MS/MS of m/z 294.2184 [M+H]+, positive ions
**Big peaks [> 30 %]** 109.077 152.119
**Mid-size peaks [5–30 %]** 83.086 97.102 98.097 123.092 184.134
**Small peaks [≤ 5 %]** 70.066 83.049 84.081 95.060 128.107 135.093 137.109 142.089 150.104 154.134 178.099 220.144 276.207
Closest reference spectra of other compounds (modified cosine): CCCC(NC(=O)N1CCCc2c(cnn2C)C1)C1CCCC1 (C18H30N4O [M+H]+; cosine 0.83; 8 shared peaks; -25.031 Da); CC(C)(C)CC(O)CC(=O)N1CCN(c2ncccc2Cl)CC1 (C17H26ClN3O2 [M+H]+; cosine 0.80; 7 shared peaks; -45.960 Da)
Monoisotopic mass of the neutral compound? 293.2103
Possible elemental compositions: C9H27N9S (+0.4 ppm), C13H28FN3O3 (-1.2 ppm), C16H27N3O2 (+2.7 ppm), C15H32ClNO2 (-3.5 ppm), C11H25F2N7 (-9.6 ppm); 9 CHNOPSFCl formulas within 10 ppm
Top-ranked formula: C16H27N3O2
Major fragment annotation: 184.134 C10H18NO2+, 152.119 C8H14N3+, 123.092 C7H11N2+, 109.077 C6H9N2+, 98.097 C6H12N+, 97.102 C7H13+, 83.086 C6H11+
Which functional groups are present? amide, alcohol, pyrazole
Structure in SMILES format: c12cnn(C)c1CCCN(C(=O)CC(O)CC(C)(C)C)C2
Which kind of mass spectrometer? Bruker timsTOF Pro 2
Which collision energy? 40 eV
CCS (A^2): 171.1
